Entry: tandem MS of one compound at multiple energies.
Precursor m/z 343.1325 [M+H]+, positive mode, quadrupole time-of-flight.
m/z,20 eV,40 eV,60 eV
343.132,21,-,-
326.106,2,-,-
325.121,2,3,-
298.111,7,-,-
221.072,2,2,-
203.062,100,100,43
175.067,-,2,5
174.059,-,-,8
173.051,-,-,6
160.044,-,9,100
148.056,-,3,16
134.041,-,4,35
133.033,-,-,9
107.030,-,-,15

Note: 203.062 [C11H8FN2O+] is the top peak at low CE, replaced by 160.044 [C9H5FN2+] once the energy is high.
FRAGMENTS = 203.062 C11H8FN2O+, 160.044 C9H5FN2+
FORMULA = C16H15FN6O2
SMILES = Cc1cc(C(=O)Nc2cnn(CC(N)=O)c2)nn1-c1ccc(F)cc1
